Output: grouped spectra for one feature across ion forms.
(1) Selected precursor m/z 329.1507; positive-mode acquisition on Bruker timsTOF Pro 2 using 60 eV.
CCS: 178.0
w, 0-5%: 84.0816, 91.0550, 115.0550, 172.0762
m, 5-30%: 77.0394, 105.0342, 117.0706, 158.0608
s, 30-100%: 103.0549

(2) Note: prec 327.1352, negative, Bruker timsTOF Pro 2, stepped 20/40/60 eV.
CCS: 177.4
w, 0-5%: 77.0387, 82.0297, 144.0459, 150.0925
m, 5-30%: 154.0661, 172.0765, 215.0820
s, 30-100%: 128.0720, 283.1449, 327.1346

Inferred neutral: 328.1434 from 329.1507 as [M+H]+, 328.1425 from 327.1352 as [M-H]-
1. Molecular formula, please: C18H20N2O4
2. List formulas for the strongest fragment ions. from the [M+H]+ precursor, 158.0608 C10H8NO+, 105.0342 C7H5O+, 77.0394 C6H5+
3. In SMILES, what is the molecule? O=C(O)C1CCCN(C(=O)CCc2ncc(-c3ccccc3)o2)C1
